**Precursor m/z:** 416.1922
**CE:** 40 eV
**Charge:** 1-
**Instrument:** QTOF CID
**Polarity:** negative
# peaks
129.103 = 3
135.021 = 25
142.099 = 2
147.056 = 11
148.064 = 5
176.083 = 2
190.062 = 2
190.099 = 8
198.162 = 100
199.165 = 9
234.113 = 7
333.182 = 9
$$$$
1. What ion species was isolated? [M-H]-
2. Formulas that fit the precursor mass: C18H26F3N5O3 (+1.7 ppm), C13H27ClF3N9O (+3.7 ppm), C14H33Cl2N7O3 (-6.5 ppm), C24H24FN5O (+7.2 ppm), C14H30F3N7S2 (+9.2 ppm); 98 CHNOPSFCl formulas within 10 ppm
3. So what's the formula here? C18H26F3N5O3
4. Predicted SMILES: CCC(C)NC(=O)CN1CCN(C(=O)Nc2ccc(OCC(F)(F)F)nc2)CC1
